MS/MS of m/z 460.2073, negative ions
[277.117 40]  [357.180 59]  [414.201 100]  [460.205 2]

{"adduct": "[M+HCOO]-", "neutral_mass": "415.2083", "formula": "C20H28F3N3O3", "precursor_ion": "C21H29F3N3O5-", "fragments": "414.201 C20H27F3N3O3-; 357.180 C18H24F3N2O2-; 277.117 C12H16F3N2O2-", "smiles": "CNC(=O)CN(CC1CCC(C(F)(F)F)CC1)C(=O)c1cc(CC)c(=O)n(C)c1", "instrument": "Bruker timsTOF Pro 2", "collision_energy": "20 eV", "ccs": "221.3"}
